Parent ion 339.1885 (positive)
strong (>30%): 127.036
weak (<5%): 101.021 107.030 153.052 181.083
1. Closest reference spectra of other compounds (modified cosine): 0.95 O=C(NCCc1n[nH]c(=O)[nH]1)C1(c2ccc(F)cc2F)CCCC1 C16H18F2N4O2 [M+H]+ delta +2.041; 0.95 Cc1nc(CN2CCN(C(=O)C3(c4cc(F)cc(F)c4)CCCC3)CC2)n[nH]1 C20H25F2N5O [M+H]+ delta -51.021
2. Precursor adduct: [M+H]+
3. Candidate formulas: C11H24F2N8S (-0.1 ppm), C18H24F2N2O2 (+1.9 ppm), C18H27FN2OS (-4.7 ppm), C9H26N10S2 (+8.5 ppm); 34 CHNOPSFCl formulas within 10 ppm
4. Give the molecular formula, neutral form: C18H24F2N2O2
5. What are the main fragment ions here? 181.083 C11H11F2+; 127.036 C7H5F2+
6. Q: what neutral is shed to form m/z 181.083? C7H14N2O2
7. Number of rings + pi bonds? 7
8. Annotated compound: 3-{[1-(2,4-difluorophenyl)cyclopentyl]formamido}-N-(propan-2-yl)propanamide
9. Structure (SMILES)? CC(C)NC(=O)CCNC(=O)C1(c2ccc(F)cc2F)CCCC1
10. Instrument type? Bruker timsTOF Pro 2
11. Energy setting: 60 eV
12. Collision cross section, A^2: 182.9
